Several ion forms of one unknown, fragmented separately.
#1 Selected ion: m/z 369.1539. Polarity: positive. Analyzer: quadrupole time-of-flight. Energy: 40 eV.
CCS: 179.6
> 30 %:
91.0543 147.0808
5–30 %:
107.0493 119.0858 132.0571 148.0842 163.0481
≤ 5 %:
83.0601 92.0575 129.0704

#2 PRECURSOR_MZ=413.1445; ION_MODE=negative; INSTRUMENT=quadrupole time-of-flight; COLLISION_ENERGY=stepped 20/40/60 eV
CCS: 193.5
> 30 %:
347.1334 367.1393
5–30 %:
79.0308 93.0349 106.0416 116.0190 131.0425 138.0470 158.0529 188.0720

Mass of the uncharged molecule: 368.1466 from 369.1539 as [M+H]+; 368.1463 from 413.1445 as [M+HCOO]-.
FORMULA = C17H19F3N4O2
FRAGMENTS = from the [M+HCOO]- precursor, 367.1393 C17H18F3N4O2-, 188.0720 C11H10NO2-, 138.0470 C6H5FN3-, 106.0416 C5H4N3-, 93.0349 C6H5O-
SMILES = Cn1cc(C(NC(=O)NC2CCCOc3ccccc32)C(F)(F)F)cn1
